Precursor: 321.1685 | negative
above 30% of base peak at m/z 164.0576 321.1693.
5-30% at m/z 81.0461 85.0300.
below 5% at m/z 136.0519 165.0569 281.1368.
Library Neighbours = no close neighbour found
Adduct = [M-H]-
Formula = C14H22N6O3
Fragments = 164.0576 C6H6N5O-; 85.0300 C4H5O2-; 81.0461 C4H5N2-
Groups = urea; morpholine
Smiles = CC1CN(C(=O)NCc2nnnn2C2CC2)CC2(CCOC2)O1
Instrument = Bruker timsTOF Pro 2
Collision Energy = 20/40/60 eV combined
Ccs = 178.1
